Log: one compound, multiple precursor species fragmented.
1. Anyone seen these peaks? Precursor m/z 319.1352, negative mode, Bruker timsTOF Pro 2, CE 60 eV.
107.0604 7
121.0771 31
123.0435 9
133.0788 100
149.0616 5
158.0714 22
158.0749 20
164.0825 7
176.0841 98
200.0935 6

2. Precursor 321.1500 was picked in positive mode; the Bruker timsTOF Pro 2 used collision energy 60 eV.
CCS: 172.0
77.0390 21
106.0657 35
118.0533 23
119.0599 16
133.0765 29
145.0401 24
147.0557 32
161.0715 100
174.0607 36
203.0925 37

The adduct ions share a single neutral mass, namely 320.1425 from 319.1352 as [M-H]-, 320.1427 from 321.1500 as [M+H]+.
Q: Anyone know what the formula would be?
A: C14H20N6OS
Q: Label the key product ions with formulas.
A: from the [M+H]+ precursor, 161.0715 C9H9N2O+, 147.0557 C8H7N2O+, 145.0401 C8H5N2O+, 133.0765 C8H9N2+, 106.0657 C7H8N+
Q: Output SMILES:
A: CC(C)c1nsc(NCC2CCn3ncc(C(N)=O)c3C2)n1
